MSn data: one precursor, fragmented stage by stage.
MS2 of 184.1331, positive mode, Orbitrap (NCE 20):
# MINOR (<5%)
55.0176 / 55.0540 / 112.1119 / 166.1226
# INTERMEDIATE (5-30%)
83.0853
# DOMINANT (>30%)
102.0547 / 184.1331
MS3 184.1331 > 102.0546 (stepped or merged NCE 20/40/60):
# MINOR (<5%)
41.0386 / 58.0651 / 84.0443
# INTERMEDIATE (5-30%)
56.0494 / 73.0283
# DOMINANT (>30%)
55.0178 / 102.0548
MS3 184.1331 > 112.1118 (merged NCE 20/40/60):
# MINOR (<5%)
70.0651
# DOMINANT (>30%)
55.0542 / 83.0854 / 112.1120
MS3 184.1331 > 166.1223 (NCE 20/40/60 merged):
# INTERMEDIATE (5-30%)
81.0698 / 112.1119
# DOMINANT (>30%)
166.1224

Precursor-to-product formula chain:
C10H18NO2+ -(C6H10)-> C4H8NO2+
C10H18NO2+ -(C3H4O2)-> C7H14N+
C10H18NO2+ -(H2O)-> C10H16NO+
Q: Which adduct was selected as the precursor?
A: [M+H]+
Q: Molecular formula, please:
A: C10H17NO2
Q: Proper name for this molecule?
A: 1-cyclohexylazetidine-3-carboxylic acid
Q: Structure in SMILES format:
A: O=C(O)C1CN(C2CCCCC2)C1
